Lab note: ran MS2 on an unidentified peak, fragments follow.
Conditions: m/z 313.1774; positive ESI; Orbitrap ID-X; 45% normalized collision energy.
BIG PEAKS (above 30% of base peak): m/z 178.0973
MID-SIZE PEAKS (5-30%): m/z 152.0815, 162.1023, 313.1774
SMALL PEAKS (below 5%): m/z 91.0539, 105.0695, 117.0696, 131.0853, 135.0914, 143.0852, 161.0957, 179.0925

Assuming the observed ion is [M+H]+, M is 313.1774 - 1.0073 = 312.1701 Da.
Note: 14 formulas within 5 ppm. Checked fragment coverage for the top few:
C16H20N6O +0.8 ppm, 100%
C13H21FN6O2 -2.8 ppm, 100%
C14H25N4O2P -4.4 ppm, 100%
Fragment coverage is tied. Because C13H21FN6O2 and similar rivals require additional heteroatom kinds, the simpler C16H20N6O is chosen (+0.8 ppm; RDBE 10).
With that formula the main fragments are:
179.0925 C8H11N4O+, loss of C8H10N2
178.0973 C9H12N3O+, loss of C7H9N3
162.1023 C9H12N3+, loss of C7H9N3O
152.0815 C7H10N3O+, loss of C9H11N3
Give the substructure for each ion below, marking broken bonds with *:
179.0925 *Oc1ccnc(N2CCN(*)CC2)n1
178.0973 *CCN(CC*)c1nccc(OC)n1
ID: COc1ccnc(N2CCN(c3cc(C4CC4)ncn3)CC2)n1  FORMULA: C16H20N6O
